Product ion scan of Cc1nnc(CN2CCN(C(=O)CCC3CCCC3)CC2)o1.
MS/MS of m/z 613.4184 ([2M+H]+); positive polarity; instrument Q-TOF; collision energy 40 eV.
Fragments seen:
big peaks (above 30% of base peak): m/z 307.213; 223.181; 183.123
mid-size peaks (5-30%): m/z 99.092
small peaks (below 5%): m/z 70.066
Collision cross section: 251.3
